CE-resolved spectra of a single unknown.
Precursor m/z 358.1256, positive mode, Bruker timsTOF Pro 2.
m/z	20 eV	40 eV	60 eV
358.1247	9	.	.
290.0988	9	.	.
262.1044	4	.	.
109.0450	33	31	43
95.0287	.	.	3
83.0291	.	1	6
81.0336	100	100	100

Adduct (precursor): [M+H]+. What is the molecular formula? C20H17F2NO3. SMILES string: O=C(COc1ccc(F)cc1)N(Cc1ccc(F)cc1)Cc1ccco1.
